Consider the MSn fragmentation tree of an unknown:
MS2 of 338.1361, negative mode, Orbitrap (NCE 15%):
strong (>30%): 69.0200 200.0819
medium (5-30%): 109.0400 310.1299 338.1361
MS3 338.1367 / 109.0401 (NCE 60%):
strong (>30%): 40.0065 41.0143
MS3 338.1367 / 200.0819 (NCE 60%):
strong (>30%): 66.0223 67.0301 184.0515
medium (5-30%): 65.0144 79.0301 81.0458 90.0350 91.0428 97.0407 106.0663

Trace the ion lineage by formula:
C16H16N7O2-, minus C11H11N5O gives C5H5N2O-
C16H16N7O2-, minus C5H6N4O gives C11H10N3O-
What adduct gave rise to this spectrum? [M-H]-. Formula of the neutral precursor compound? C16H17N7O2. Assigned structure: Cn1ccnc1C(=O)c1cccc(NC(=O)CCCn2cnnn2)c1.
